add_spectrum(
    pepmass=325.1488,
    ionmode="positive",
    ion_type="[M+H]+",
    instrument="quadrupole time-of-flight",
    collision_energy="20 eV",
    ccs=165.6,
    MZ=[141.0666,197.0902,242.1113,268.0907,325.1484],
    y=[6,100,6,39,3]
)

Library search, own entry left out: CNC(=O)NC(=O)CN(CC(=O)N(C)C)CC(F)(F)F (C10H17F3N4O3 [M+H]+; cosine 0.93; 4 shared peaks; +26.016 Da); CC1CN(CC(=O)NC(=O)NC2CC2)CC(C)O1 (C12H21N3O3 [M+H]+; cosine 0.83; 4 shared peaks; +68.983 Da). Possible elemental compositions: C12H19F3N4O3 (+1.8 ppm), C16H22FN2O2P (+3.8 ppm), C10H19ClF2N8 (+8.0 ppm), C16H30Cl2S (-9.3 ppm), C14H22F2O6 (+9.5 ppm); 43 CHNOPSFCl formulas within 10 ppm. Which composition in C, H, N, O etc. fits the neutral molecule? C12H19F3N4O3. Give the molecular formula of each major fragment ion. 268.0907 C9H13F3N3O3+; 242.1113 C8H15F3N3O2+; 197.0902 C7H12F3N2O+. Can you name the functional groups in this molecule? amide, imide, tertiary amine, urea, trifluoromethyl. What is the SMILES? CN(C)C(=O)CN(CC(=O)NC(=O)NC1CC1)CC(F)(F)F.
